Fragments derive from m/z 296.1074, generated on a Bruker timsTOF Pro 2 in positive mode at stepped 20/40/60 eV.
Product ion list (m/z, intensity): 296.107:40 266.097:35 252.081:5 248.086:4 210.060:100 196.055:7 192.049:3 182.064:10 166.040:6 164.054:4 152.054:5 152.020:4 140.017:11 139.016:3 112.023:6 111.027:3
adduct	[M+H]+
neutral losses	CH2O (formaldehyde) to 266.097
formula	C13H17N3O3S
rdbe	7
smiles	COCc1noc(-c2sc(C3CCCOC3)nc2C)n1
